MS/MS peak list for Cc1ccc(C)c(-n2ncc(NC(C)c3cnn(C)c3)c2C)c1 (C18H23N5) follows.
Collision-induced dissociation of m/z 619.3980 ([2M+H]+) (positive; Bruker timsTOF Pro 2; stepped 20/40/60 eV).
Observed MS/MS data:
310.2026 (100), 109.0772 (8), 202.1324 (3)
Collision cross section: 247.3
